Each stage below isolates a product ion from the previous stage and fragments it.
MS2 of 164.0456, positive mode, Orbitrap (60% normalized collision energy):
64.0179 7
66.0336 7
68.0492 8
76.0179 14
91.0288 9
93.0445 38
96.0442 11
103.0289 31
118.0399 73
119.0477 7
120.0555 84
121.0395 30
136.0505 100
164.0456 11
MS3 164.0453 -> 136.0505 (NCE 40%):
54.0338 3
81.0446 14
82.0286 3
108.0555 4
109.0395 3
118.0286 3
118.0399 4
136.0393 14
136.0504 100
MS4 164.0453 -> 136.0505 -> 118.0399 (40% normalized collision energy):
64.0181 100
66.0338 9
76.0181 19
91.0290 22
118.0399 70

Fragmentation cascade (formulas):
C7H6N3O2+ -(CO)-> C6H6N3O+ -(H2O)-> C6H4N3+
Adduct	[M+H]+
Formula	C7H5N3O2
Smiles	c1c(C(=O)O)cnc2nc[nH]c12
Name	3H-IMIDAZO[4,5-B]PYRIDINE-6-CARBOXYLIC ACID
